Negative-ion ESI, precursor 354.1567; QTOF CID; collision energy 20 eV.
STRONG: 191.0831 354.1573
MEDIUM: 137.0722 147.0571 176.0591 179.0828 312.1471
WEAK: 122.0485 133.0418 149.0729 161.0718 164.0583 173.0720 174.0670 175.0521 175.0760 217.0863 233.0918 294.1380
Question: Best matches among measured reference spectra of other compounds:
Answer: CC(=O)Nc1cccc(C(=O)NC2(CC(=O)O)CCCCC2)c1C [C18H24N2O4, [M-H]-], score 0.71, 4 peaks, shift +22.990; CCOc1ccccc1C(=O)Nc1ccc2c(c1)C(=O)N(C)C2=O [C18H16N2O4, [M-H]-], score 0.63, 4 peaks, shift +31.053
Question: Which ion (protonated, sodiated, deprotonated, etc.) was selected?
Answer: [M-H]-
Question: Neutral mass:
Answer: 355.1644
Question: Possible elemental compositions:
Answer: C18H21N5O3 (-1.3 ppm), C18H24ClF2N3 (+3.6 ppm), C16H26N3O4P (-6.0 ppm); 47 CHNOPSFCl formulas within 10 ppm
Question: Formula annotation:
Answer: C18H21N5O3
Question: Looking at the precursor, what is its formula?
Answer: C18H20N5O3-
Question: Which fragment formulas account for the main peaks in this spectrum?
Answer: 312.1471 C16H18N5O2-, 191.0831 C10H11N2O2-, 179.0828 C9H11N2O2-, 147.0571 C8H7N2O-, 137.0722 C7H9N2O-
Question: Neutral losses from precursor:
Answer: C2H2O (ketene) to 312.1471
Question: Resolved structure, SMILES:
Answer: COc1ccc(NC(C)=O)c(NCc2cc(-c3cnn(C)c3C)no2)c1
